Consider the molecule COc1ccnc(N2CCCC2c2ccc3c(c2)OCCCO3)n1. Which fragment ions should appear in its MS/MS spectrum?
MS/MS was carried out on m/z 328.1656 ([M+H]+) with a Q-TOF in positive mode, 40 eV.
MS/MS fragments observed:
109.0400[9] C5H5N2O+, 117.0704[25] C9H9+, 138.0667[12] C6H8N3O+, 145.0652[28] C10H9O+, 175.0759[9] C11H11O2+, 178.0981[100] C9H12N3O+, 203.1071[26] C13H15O2+
